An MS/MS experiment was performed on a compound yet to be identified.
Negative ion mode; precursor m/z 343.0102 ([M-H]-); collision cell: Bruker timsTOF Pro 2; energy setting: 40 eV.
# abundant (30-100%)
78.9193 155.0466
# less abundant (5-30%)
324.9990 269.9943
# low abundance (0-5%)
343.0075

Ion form [M-H]-; neutral M computed as 343.0102 + 1.0073 = 344.0175.
Allowing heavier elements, C13H14BrFN2O3 fits at +0.9 ppm (RDBE 7).
Working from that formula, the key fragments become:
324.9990 C13H11BrFN2O2-, loss of water (H2O)
269.9943 C11H10BrFNO-, loss of C2H3NO2
155.0466 C6H7N2O3-, loss of C7H6BrF
78.9193 Br-, loss of C13H13FN2O3; bromide
Fragment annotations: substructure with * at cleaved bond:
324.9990 *CCC(C*)(NC(=O)c1cc(F)cc(Br)c1C)C(N)=O
155.0466 *C(=O)NC1(C(N)=O)CCOC1
Final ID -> Cc1c(Br)cc(F)cc1C(=O)NC1(C(N)=O)CCOC1 | C13H14BrFN2O3
